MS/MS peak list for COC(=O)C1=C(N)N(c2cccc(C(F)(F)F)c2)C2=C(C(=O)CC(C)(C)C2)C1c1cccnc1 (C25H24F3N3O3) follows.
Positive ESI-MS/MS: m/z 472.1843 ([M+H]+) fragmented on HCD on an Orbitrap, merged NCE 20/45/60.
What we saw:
[472.1841,1000](C25H25F3N3O3+)  [361.1153,902](C19H16F3N2O2+)  [80.0490,804](C5H6N+)  [393.1418,758](C20H20F3N2O3+)  [440.1579,449](C24H21F3N3O2+)  [379.1263,286](C19H18F3N2O3+)  [356.1002,265](C19H13F3N3O+)  [305.0529,213](C15H8F3N2O2+)  [83.0486,196](C5H7O+)  [341.1095,144](C19H15F2N2O2+)  [227.1176,114](C14H15N2O+)  [285.0458,100]
